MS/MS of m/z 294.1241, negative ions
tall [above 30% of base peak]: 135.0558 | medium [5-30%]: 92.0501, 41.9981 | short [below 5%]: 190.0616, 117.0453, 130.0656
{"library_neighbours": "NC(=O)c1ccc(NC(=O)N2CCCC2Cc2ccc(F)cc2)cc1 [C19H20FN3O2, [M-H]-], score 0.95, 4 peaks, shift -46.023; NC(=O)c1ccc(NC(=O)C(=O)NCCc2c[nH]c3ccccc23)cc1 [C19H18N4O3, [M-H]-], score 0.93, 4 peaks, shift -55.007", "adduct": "[M-H]-", "neutral_mass": "295.1321", "candidate_formulas": "C9H21N5O4S (-0.2 ppm), C14H21ClF3N (-0.3 ppm), C17H17N3O2 (-2.4 ppm), C10H14FN9O (+2.9 ppm), C9H19ClFN7O (-3.3 ppm); 11 CHNOPSFCl formulas within 5 ppm", "formula": "C17H17N3O2", "name": "N-(4-carbamoylphenyl)-1,2,3,4-tetrahydroisoquinoline-3-carboxamide", "smiles": "NC(=O)c1ccc(NC(=O)C2Cc3ccccc3CN2)cc1", "instrument": "Orbitrap ID-X", "collision_energy": "45% (normalized)"}
